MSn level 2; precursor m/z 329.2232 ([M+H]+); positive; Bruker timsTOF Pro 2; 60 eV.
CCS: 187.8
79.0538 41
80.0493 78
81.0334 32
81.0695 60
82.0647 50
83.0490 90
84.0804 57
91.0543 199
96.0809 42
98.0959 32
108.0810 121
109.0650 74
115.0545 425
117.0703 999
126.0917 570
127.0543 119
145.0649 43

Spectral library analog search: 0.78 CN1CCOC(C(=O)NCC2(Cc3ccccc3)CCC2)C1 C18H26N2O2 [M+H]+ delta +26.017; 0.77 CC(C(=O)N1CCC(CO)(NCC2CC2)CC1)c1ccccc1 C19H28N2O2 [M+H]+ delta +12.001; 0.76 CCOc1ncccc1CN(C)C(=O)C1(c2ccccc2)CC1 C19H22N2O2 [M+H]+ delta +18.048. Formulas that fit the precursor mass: C15H31F3N2S (-0.2 ppm), C13H28N8S (+0.5 ppm), C20H28N2O2 (+2.6 ppm), C10H26F2N8O2 (+3.8 ppm); 19 CHNOPSFCl formulas within 10 ppm. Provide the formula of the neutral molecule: C20H28N2O2. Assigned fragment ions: 126.0917 C7H12NO+; 117.0703 C9H9+; 115.0545 C9H7+; 108.0810 C7H10N+; 91.0543 C7H7+. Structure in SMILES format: C(N)(=O)CC1CCCN(C(=O)CC=Cc2ccc(C(C)C)cc2)C1.
